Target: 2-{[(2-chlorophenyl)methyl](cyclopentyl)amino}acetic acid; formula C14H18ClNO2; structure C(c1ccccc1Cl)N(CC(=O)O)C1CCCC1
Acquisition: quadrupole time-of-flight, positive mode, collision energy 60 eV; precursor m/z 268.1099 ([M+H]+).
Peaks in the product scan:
strong (>30%): 125.016 [C7H6Cl+] 89.039 [C7H5+]
medium (5-30%): 99.000 90.047 [C7H6+]
